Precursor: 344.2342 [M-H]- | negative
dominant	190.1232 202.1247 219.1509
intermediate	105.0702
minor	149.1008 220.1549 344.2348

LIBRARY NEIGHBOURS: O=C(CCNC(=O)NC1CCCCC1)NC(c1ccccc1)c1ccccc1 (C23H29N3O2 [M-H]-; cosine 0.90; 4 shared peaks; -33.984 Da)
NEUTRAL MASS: 345.2416
CANDIDATE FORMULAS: C20H31N3O2 (-0.4 ppm), C13H31N9S (-2.4 ppm), C15H31F4N3O (+3.3 ppm), C17H32FN3O3 (-3.7 ppm), C13H28FN9O (+4.0 ppm); 11 CHNOPSFCl formulas within 10 ppm
FORMULA: C20H31N3O2
FRAGMENTS: 219.1509 C13H19N2O-; 202.1247 C13H16NO-; 190.1232 C12H16NO-; 105.0702 C8H9-
GROUPS: amide, urea, benzene ring
SMILES: CCc1ccc(C(C)NC(=O)CCNC(=O)NC2CCCCC2)cc1
NAME: 3-[(cyclohexylcarbamoyl)amino]-N-[1-(4-ethylphenyl)ethyl]propanamide
INSTRUMENT: Bruker timsTOF Pro 2
COLLISION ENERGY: 20/40/60 eV combined
CCS: 192.8
